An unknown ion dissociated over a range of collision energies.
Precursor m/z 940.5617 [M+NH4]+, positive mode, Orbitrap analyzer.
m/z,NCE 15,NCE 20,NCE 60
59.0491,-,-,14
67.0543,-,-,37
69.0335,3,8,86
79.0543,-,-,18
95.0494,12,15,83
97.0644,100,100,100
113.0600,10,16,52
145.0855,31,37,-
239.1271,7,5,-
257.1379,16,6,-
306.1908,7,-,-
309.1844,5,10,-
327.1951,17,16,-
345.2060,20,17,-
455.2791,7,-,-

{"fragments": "257.1379 C13H21O5+; 145.0855 C7H13O3+; 113.0600 C6H9O2+; 97.0644 C6H9O+; 95.0494 C6H7O+; 79.0543 C6H7+; 69.0335 C4H5O+; 67.0543 C5H7+", "formula": "C49H78O16", "class": "Lipids and lipid-like molecules / Steroids and steroid derivatives", "smiles": "COC1CC(OC2C(C)OC(OC3C(C)OC(OC4CCC5(C)C(=CCC6(O)C5CC(OC(=O)C=C(C)C(C)C)C5(C)C(O)(C(C)=O)CCC65O)C4)CC3OC)CC2OC)OC(C)C1O", "name": "Qingyangshengenin B"}
